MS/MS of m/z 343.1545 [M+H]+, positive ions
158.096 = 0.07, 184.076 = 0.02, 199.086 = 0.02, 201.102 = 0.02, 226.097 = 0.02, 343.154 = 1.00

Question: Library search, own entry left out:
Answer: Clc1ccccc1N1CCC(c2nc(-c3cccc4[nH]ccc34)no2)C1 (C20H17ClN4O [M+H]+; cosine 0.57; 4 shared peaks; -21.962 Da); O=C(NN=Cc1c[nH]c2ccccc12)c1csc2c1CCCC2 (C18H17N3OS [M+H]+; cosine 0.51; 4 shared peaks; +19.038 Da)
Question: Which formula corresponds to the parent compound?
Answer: C21H18N4O
Question: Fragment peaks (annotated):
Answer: 158.096 C11H12N+
Question: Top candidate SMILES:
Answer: Cc1ccc2nc(C)c(C(=O)NN=Cc3c[nH]c4ccccc34)cc2c1
Question: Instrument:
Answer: Orbitrap ID-X
Question: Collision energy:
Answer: 20% (normalized)
